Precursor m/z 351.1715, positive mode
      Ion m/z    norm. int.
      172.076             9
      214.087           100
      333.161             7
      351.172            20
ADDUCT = [M+H]+
FORMULA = C21H22N2O3
RDBE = 12
GROUPS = amide; methoxy; benzene ring
SMILES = COCc1ccc(NC(=O)CCc2ncc(-c3ccc(C)cc3)o2)cc1
NAME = N-[4-(methoxymethyl)phenyl]-3-[5-(4-methylphenyl)-1,3-oxazol-2-yl]propanamide
INSTRUMENT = Bruker timsTOF Pro 2
COLLISION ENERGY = 20 eV
CCS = 196.4
